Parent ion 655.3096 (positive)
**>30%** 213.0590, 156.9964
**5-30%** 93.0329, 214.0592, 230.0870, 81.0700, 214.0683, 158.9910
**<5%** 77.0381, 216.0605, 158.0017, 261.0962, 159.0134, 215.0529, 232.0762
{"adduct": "[2M+H]+", "neutral_mass": "327.1504", "formula": "C16H25NO4S", "fragments": "213.0590 C10H13O3S+; 156.9964 C6H5O3S+; 93.0329 C6H5O+", "diagnostic_ions": "77.0381 = phenyl", "smiles": "S(=O)(=O)(NC1CCC(CO)C1)c1ccc(OCC(C)C)cc1", "instrument": "Bruker timsTOF Pro 2", "collision_energy": "60 eV"}
